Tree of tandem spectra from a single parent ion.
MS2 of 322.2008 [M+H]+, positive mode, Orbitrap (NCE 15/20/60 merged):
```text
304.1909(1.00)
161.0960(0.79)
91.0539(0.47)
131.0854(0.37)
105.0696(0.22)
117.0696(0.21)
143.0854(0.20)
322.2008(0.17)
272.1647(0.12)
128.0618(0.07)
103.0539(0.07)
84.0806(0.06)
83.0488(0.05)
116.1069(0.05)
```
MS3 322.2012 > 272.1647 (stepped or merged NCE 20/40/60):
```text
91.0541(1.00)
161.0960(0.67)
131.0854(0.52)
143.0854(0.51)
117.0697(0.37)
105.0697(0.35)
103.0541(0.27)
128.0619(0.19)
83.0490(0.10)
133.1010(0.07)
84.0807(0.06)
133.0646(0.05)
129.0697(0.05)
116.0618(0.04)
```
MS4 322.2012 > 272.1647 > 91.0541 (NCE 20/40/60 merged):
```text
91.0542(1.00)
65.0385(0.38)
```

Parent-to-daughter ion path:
C18H28NO4+ -(CH6O2)-> C17H22NO2+ -(C10H15NO2)-> C7H7+
{"formula": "C18H27NO4", "smiles": "COCCC(C)(O)CNC(=O)C1(c2ccccc2)CCOCC1"}
